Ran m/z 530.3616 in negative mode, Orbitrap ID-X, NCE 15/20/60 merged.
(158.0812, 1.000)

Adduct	[M+Cl]-
Formula	C29H53NO5
Smiles	C(CCCCCCCC)CCC(CC1OC(=O)C1CCCCCC)OC(=O)C(CC(C)C)NC=O
Name	orlistat
